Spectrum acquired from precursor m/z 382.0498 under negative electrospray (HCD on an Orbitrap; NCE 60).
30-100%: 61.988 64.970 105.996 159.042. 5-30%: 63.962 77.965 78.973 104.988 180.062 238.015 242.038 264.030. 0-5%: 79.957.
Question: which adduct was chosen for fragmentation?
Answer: [M+Cl]-
Question: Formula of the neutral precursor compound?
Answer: C15H16F3NO3S
Question: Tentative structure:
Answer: CC(Cc1ccco1)NS(=O)(=O)Cc1ccc(C(F)(F)F)cc1
